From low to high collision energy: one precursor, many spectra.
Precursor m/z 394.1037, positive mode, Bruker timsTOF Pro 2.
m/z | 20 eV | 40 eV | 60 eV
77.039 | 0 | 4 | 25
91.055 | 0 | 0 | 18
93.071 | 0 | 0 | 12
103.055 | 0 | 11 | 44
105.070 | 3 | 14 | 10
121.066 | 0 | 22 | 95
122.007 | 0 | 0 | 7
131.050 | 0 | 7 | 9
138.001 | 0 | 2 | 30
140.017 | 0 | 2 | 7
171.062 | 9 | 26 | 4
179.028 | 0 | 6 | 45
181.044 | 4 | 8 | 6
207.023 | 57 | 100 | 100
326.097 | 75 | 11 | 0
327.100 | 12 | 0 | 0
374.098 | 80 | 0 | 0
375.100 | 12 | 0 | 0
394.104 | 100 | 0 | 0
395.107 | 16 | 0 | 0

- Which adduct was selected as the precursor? [M+H]+
- Which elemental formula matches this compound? C18H17F2N3O3S
- Annotated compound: N-{2-[4-(difluoromethoxy)phenyl]ethyl}-3,5-dimethyl-4-oxo-3H,4H-thieno[2,3-d]pyrimidine-6-carboxamide
- Write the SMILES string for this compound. Cc1c(C(=O)NCCc2ccc(OC(F)F)cc2)sc2ncn(C)c(=O)c12
